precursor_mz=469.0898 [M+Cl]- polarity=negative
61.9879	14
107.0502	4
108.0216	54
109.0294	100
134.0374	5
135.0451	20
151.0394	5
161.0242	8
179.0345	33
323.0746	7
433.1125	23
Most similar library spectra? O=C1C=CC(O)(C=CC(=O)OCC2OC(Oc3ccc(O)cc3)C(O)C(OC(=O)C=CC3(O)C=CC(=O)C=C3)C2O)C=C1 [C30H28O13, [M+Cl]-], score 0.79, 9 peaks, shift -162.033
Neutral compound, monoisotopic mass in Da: 434.1213
Molecular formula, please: C21H22O10
Which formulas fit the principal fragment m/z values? 433.1125 C21H21O10-; 179.0345 C9H7O4-; 135.0451 C8H7O2-; 109.0294 C6H5O2-; 108.0216 C6H4O2-
What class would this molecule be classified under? Saccharolipids
Write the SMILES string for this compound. O=C1C=CC(O)(C=CC(=O)OCC2OC(Oc3ccc(O)cc3)C(O)C(O)C2O)C=C1
Which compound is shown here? Robustaside D
Usual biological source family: Proteaceae
Which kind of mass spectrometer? Orbitrap ID-X, MSn scans merged into one pseudo-MS2
Energy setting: stepped or merged NCE 20/30/40/60
